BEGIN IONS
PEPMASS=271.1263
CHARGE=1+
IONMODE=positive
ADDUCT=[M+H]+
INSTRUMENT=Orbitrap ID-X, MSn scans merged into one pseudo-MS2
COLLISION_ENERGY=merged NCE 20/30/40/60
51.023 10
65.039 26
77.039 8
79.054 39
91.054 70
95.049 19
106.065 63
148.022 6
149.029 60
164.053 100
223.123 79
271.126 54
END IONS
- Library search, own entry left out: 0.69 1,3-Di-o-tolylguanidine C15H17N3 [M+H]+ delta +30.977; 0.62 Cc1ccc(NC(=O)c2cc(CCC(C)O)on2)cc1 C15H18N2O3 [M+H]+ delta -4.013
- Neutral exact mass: 270.1191
- Identify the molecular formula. C16H18N2S
- Do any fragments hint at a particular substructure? 77.039 = phenyl
- Please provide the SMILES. CSC(=Nc1ccc(C)cc1)Nc1ccc(C)cc1
